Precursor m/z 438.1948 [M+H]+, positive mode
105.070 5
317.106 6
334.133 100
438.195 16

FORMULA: C23H27N5O2S
FRAGMENTS: 334.133 C15H20N5O2S+, 317.106 C15H17N4O2S+, 105.070 C8H9+
SMILES: CC(NC(=O)Cn1nc(C(=O)N2CCN(C)CC2)cc1-c1cccs1)c1ccccc1
INSTRUMENT: Orbitrap ID-X
COLLISION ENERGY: NCE 20
